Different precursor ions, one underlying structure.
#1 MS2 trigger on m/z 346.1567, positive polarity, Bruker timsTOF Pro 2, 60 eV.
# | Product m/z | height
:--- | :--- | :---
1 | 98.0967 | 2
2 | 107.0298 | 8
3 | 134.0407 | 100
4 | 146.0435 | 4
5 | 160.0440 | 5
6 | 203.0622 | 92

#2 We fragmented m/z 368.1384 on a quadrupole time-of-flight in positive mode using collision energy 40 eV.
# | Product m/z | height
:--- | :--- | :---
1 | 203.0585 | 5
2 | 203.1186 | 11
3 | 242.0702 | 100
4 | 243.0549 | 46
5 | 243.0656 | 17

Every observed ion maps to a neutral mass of 345.1494 from 346.1567 as [M+H]+; 345.1492 from 368.1384 as [M+Na]+.
1. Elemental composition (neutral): C18H20FN3O3
2. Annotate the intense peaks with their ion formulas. from the [M+Na]+ precursor, 242.0702 C11H10FN3NaO+
3. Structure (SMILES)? Cn1nc(C(=O)NC2(C(=O)O)CCCCC2)cc1-c1ccc(F)cc1
